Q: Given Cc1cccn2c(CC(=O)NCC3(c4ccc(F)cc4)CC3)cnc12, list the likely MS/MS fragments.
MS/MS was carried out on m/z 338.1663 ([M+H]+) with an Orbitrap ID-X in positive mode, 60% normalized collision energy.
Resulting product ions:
SMALL PEAKS, up to 5%: [129.0445,134.0523]
MID-SIZE PEAKS, 5 to 30%: [119.0600,149.0758,173.0709]
BIG PEAKS, over 30%: [109.0445,121.0445,145.0757]
